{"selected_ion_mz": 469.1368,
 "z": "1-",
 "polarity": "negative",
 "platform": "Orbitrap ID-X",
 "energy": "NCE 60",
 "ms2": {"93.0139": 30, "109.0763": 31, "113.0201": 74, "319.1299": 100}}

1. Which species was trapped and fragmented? [M+Cl]-
2. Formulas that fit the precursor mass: C17H25ClF6N4 (+0.5 ppm), C23H20F2N6O (+1.7 ppm), C24H28ClFO4 (+3.2 ppm), C28H22F4 (+3.8 ppm); 99 CHNOPSFCl formulas within 5 ppm
3. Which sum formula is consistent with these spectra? C23H20F2N6O
4. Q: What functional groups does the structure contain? amide, aniline nitrogen, benzene ring, pyrazole, aryl fluoride
5. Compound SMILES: c1ccc(F)c(C(=O)Nc2ccc(Nc3ccc(-n4nc(C)c(C)c4C)nn3)cc2)c1F
